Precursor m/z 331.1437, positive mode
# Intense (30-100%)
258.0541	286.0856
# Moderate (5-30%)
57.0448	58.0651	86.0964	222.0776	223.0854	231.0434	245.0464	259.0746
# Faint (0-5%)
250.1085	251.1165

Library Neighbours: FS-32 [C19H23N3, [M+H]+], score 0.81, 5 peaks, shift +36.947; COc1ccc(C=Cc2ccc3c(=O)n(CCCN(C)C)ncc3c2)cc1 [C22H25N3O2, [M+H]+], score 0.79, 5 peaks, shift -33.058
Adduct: [M+H]+
Neutral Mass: 330.1360
Formula: C16H19ClN6
Precursor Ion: C16H20ClN6+
Smiles: CN(C)CCCNc1ncnc2c1cnn2-c1ccc(Cl)cc1
Instrument: Orbitrap ID-X
Collision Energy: NCE 60
